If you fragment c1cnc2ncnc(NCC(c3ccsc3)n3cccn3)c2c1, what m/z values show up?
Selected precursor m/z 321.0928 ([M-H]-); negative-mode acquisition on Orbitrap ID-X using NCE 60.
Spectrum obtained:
56.980 23
67.030 999
82.996 538
118.041 218
145.052 460
169.052 26
253.056 26
